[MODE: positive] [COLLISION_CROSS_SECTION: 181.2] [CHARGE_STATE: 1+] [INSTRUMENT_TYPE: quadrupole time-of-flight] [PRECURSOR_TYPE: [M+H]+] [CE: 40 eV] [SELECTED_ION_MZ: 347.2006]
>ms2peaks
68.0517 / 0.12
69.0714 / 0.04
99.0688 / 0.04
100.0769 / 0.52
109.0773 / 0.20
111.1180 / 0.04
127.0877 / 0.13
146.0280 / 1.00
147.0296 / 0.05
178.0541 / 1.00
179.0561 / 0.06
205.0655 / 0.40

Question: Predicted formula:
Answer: C16H30N2O4S
Question: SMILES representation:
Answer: COC1CC(C(=O)N(C)C(C)C2CCCCC2)N(S(C)(=O)=O)C1
